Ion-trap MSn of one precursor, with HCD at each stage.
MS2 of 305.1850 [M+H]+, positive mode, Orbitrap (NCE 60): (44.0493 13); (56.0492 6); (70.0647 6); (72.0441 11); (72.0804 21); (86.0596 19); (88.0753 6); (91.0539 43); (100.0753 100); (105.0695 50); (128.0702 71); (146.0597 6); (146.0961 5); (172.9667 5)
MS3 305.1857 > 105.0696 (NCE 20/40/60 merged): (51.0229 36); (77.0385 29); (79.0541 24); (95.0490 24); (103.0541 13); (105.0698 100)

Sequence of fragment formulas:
C17H25N2O3+ -(C9H16N2O3)-> C8H9+
Q: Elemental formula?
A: C17H24N2O3
Q: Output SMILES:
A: C1(=O)C(CC(=O)Nc2ccc(C(C)C)cc2)OCCN1CC
